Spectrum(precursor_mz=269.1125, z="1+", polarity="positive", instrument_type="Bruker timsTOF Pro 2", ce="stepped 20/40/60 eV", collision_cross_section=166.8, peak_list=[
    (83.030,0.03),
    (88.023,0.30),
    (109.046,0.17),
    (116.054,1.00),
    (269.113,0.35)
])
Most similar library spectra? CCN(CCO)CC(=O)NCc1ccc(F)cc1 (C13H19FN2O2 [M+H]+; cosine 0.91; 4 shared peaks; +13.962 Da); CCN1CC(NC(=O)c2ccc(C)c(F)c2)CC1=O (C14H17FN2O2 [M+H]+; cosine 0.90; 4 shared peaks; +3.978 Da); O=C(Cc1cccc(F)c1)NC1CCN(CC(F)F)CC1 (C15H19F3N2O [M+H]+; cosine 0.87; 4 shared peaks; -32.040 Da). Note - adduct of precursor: [M+H]+. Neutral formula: C13H17FN2OS. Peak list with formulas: 116.054 C5H10NS+, 109.046 C7H6F+, 88.023 C3H6NS+. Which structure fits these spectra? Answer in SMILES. O=C(CN1CCSCC1)NCc1ccc(F)cc1. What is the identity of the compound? N-[(4-fluorophenyl)methyl]-2-(thiomorpholin-4-yl)acetamide.
